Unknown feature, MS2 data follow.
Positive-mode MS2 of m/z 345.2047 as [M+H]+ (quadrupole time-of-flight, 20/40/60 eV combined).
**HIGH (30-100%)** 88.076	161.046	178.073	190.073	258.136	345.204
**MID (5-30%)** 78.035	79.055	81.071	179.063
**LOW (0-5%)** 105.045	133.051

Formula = C17H24N6O2
Smiles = n1(C)nnc2c(C(=O)N3CCC(C)(N4CCOCC4)CC3)ccnc21
